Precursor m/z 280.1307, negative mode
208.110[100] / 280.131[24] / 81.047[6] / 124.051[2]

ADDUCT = [M-H]-
FORMULA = C13H19N3O4
FRAGMENTS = 208.110 C10H14N3O2-; 81.047 C4H5N2-
SMILES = Cn1cc(C(=O)N(CCC(=O)O)CC2CCCO2)cn1
NAME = 3-[1-(1-methyl-1H-pyrazol-4-yl)-N-[(oxolan-2-yl)methyl]formamido]propanoic acid
INSTRUMENT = Bruker timsTOF Pro 2
COLLISION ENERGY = 20 eV
CCS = 170.0
